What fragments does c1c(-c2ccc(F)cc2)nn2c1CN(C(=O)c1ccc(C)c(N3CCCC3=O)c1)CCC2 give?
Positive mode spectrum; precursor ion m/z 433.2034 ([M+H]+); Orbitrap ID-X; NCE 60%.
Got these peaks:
202.086:100[C12H12NO2+] 174.091:30[C11H12NO+] 91.054:12[C7H7+] 146.096:6[C10H12N+] 146.060:4[C9H8NO+] 192.102:4 131.085:4[C10H11+] 220.097:3
